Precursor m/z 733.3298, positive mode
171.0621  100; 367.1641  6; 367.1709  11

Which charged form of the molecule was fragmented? [2M+H]+. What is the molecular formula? C16H20F2N6O2. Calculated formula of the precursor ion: C32H41F4N12O4+. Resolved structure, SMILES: c1nnnn1CC(=O)N1CCN(Cc2ccc(OCC(F)F)cc2)CC1. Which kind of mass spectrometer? Bruker timsTOF Pro 2. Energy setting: 40 eV. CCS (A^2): 256.2.
